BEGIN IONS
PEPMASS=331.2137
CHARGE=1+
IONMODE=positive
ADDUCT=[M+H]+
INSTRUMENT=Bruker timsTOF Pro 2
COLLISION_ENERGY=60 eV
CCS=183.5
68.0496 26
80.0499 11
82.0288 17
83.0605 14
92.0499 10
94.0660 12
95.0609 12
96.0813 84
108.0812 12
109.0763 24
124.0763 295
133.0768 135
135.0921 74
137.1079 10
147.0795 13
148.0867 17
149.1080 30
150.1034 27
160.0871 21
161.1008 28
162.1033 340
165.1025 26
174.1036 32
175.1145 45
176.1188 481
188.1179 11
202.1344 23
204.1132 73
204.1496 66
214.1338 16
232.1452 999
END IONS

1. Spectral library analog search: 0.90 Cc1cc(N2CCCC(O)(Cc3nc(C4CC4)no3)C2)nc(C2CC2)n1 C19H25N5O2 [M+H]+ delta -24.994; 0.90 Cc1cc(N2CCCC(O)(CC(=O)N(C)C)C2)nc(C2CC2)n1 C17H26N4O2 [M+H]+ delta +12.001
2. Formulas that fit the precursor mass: C11H26N10S (+0.5 ppm), C10H28ClFN8O (+1.7 ppm), C18H26N4O2 (+2.6 ppm), C18H34OS2 (+4.0 ppm), C17H30O6 (+6.6 ppm); 20 CHNOPSFCl formulas within 10 ppm
3. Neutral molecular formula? C18H26N4O2
4. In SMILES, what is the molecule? Cc1cc(N2CCCC(O)(C(=O)N3CCCC3)C2)nc(C2CC2)n1
